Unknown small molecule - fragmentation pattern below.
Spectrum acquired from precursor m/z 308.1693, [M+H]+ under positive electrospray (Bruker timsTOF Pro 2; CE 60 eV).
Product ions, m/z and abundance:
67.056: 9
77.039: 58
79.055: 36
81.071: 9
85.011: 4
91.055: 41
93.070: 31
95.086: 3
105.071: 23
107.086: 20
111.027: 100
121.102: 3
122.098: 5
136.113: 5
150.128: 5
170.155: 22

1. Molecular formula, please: C17H25NO2S
2. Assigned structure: CC(C(=O)N1CCC2(CCC(O)CC2)CC1)c1ccsc1
